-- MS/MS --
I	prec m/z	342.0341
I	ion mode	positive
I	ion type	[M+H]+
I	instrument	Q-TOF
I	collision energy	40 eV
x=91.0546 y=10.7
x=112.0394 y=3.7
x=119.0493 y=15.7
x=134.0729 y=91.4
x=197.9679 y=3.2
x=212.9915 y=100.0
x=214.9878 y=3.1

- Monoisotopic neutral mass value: 341.0263
- Parent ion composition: C14H17BrNO4+
- MS2 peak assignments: 212.9915 C9H10BrO+; 134.0729 C9H10O+; 91.0546 C7H7+
- Composition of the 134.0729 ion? C9H10O+
- Neutral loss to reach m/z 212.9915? C5H7NO3
- Fingerprint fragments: 91.0546 = benzyl/tropylium
- Which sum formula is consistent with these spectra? C14H16BrNO4
- Ring/double-bond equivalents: 7
- Structural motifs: carboxylic acid, amide, methoxy, benzene ring, aryl bromide
- Propose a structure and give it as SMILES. COc1ccc(C(C)NC(=O)C2CC2C(=O)O)cc1Br
